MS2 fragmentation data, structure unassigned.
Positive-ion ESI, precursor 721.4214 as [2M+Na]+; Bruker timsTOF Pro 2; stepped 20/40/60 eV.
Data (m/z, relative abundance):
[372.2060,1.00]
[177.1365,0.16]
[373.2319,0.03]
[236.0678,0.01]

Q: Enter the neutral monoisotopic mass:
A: 349.2166
Q: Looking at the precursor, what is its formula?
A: C38H56F2N6NaO4+
Q: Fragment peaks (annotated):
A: 372.2060 C19H28FN3NaO2+; 177.1365 C9H18N2Na+
Q: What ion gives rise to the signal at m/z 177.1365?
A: C9H18N2Na+
Q: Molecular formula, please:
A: C19H28FN3O2
Q: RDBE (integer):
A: 7
Q: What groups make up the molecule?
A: methoxy; tertiary amine; urea; benzene ring; piperidine; aryl fluoride
Q: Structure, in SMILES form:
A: COC(CNC(=O)N1CCCC2CN(C)CCC21)c1ccc(F)cc1
